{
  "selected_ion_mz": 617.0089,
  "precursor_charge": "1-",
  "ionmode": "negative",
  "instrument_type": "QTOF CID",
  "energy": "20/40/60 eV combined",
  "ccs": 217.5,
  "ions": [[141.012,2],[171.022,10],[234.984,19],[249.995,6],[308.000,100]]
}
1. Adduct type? [2M-H]-
2. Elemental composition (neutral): C10H12ClNO6S
3. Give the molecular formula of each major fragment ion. 308.000 C10H11ClNO6S-; 249.995 C8H9ClNO4S-; 171.022 C8H8ClO2-
4. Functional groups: carboxylic acid, methoxy, sulfonamide, benzene ring, aryl chloride
5. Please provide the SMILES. COc1cc(OC)c(S(=O)(=O)NCC(=O)O)cc1Cl
6. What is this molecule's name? 2-(5-chloro-2,4-dimethoxybenzenesulfonamido)acetic acid
